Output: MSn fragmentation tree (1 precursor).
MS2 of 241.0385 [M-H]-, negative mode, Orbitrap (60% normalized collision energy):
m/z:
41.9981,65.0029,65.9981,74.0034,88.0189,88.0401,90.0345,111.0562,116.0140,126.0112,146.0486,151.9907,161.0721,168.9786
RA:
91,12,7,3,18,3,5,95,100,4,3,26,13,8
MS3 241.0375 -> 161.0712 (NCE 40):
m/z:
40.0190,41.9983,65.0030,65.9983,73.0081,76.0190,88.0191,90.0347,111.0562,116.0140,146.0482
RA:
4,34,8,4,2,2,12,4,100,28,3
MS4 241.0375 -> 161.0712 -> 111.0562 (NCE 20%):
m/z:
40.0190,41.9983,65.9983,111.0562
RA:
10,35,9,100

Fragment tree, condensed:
C10H10ClN2O3- -(CHClO2)-> C9H9N2O- -(C4H2)-> C5H7N2O-
Candidate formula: C10H11ClN2O3. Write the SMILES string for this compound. CN(C)C(=O)Nc1ccc(C(=O)O)c(Cl)c1. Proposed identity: 2-chloro-4-[(dimethylcarbamoyl)amino]benzoic acid.
